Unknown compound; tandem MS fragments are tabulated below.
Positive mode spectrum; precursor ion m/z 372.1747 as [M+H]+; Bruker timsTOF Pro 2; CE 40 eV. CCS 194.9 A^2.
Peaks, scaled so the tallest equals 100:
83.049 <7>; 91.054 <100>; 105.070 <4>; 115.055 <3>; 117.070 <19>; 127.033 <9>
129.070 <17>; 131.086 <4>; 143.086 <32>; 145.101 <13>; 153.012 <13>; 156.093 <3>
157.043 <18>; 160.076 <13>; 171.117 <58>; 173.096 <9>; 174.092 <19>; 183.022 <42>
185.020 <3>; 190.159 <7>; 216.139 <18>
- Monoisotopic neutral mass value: 371.1667
- Formula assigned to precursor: C20H26N3O2S+
- Annotate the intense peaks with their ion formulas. 183.022 C7H7N2O2S+, 171.117 C13H15+, 91.054 C7H7+
- The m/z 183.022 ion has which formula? C7H7N2O2S+
- Marker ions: 91.054 = benzyl/tropylium
- Molecular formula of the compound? C20H25N3O2S
- Assigned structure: CC(C)C1C(c2ccccc2)CCN1C(=O)Nc1nc2c(s1)COCC2
